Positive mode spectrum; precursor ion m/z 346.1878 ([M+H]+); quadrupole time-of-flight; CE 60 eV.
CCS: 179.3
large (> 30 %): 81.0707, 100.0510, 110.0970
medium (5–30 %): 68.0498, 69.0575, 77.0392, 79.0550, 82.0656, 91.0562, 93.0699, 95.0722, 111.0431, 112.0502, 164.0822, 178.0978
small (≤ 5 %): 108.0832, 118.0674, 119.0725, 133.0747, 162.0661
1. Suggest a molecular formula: C17H23N5O3
2. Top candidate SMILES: Cn1c(C2C(C3CC3)CCN2C(=O)NCCc2ccco2)n[nH]c1=O
